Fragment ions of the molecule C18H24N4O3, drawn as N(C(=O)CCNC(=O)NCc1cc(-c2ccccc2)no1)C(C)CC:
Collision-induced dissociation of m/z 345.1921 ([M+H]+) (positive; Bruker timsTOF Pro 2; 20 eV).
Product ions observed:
DOMINANT [30-100%]:
175.0875, 171.1137, 145.1343
INTERMEDIATE [5-30%]:
272.1037, 158.0608, 128.1074, 115.0509
MINOR [0-5%]:
345.1921, 201.0659, 127.1234, 74.0966
Ion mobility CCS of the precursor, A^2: 192.6
